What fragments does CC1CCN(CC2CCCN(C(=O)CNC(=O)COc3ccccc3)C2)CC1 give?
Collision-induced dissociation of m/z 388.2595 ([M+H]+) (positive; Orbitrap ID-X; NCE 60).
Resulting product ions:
(42.034 14)
(44.049 28)
(69.070 5)
(70.065 14)
(79.054 4)
(96.080 4)
(98.096 67)
(100.112 4)
(107.049 21)
(112.112 100)
(164.070 5)
(197.201 12)
